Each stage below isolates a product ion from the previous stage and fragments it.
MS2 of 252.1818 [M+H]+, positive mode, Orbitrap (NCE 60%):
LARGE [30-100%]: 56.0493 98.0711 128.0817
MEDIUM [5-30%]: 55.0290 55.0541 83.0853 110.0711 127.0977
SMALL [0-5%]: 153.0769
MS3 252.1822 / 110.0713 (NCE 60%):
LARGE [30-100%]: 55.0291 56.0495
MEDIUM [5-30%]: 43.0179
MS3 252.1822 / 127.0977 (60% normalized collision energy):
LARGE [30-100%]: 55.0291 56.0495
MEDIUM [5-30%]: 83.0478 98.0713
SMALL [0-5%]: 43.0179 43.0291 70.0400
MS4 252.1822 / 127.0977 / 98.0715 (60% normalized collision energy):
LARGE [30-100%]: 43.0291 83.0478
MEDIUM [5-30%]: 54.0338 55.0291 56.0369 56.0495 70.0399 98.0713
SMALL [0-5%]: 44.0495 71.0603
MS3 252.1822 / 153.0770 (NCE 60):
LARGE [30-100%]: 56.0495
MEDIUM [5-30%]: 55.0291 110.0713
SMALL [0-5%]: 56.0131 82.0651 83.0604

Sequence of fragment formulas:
C12H22N5O+, minus C7H14N2O gives C5H8N3+
C12H22N5O+, minus C7H11NO gives C5H11N4+, minus CH3N gives C4H8N3+
C12H22N5O+, minus C6H13N gives C6H9N4O+
What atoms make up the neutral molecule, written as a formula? C12H21N5O
Q: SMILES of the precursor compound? CCc1n[nH]c(CNC(=O)NC2(C)CCCC2)n1
